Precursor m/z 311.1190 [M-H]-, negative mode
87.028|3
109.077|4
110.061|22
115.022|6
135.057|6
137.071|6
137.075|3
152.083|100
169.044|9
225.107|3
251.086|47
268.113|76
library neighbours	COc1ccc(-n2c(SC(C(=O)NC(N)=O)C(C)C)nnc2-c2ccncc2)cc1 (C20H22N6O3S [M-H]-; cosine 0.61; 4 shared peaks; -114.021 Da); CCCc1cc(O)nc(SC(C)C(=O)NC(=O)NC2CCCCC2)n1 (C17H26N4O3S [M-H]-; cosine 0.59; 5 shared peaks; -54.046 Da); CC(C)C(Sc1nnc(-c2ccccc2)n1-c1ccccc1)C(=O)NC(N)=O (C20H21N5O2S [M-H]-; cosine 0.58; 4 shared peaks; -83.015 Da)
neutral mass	312.1256
formula	C13H20N4O3S
fragments	268.113 C12H18N3O2S-, 251.086 C12H15N2O2S-, 169.044 C7H9N2OS-, 137.071 C7H9N2O-, 135.057 C7H7N2O-, 115.022 C5H7OS-, 110.061 C6H8NO-, 109.077 C6H9N2-
neutral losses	CHNO (isocyanic acid) to 268.113
smiles	CCCc1cc(O)nc(SC(C(=O)NC(N)=O)C(C)C)n1
name	{2-[(4-hydroxy-6-propylpyrimidin-2-yl)sulfanyl]-3-methylbutanoyl}urea
instrument	Bruker timsTOF Pro 2
collision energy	20/40/60 eV combined
ccs	175.2
